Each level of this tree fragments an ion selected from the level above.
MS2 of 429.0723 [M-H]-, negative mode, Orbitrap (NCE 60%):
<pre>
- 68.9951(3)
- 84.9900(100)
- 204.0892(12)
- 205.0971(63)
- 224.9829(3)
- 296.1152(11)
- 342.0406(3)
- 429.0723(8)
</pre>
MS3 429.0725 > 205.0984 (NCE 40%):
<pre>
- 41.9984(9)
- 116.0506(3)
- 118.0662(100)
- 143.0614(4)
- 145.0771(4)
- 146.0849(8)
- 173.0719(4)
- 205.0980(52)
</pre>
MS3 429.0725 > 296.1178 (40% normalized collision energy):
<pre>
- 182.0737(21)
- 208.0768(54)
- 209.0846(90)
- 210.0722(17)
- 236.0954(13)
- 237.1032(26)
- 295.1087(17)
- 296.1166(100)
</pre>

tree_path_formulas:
C18H16F3N2O5S- -(C7H3F3O3S)-> C11H13N2O2-
Neutral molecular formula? C18H17F3N2O5S. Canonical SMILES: COC(=O)N1CCc2ccc(NS(=O)(=O)c3ccc(OC(F)(F)F)cc3)cc2C1.
